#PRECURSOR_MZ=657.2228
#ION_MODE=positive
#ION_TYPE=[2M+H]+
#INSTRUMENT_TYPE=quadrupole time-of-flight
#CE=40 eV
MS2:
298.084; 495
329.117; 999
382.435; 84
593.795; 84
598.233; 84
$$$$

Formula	C14H20N2O5S
Precursor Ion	C28H41N4O10S2+
